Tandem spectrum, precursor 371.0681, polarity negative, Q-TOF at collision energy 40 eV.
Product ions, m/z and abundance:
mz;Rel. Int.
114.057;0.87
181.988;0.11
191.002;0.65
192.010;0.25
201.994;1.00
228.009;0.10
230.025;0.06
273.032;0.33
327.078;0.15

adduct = [M-H]-
neutral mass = 372.0755
precursor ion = C16H14F3N2O3S-
fragments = 327.078 C15H14F3N2OS-; 273.032 C11H8F3N2OS-; 201.994 C8H3F3NS-; 181.988 C8H2F2NS-; 114.057 C5H8NO2-
neutral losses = CO2 (carbon dioxide) to 327.078
formula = C16H15F3N2O3S
rdbe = 9
groups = carboxylic acid, amide, benzene ring, pyrrolidine, thiazole, trifluoromethyl
name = 1-{3-[5-(trifluoromethyl)-1,3-benzothiazol-2-yl]propanoyl}pyrrolidine-3-carboxylic acid
smiles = c1c(C(F)(F)F)ccc2sc(CCC(=O)N3CCC(C(=O)O)C3)nc12
